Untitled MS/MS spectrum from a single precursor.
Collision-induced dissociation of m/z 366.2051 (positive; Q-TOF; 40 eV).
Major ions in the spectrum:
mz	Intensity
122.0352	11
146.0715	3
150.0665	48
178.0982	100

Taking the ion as [M+H]+, the neutral mass is 366.2051 - 1.0073 = 365.1978 Da.
formula_candidates=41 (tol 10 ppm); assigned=C19H23N7O; error=+3.9 ppm; rdbe=12
Sub-formulas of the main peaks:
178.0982 C9H12N3O+, loss of C10H12N4
150.0665 C7H8N3O+, loss of C12H16N4
146.0715 C8H8N3+, loss of C11H16N4O
Cleaved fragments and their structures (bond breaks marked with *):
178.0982 *C(=O)Nc1cc(C2CC2)n(CC)n1
150.0665 *C(=O)Nc1cc(C2CC2)n(*)n1
Conclusion: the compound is CCn1nc(NC(=O)N2CCN(c3ccc(C#N)cn3)CC2)cc1C1CC1, formula C19H23N7O.
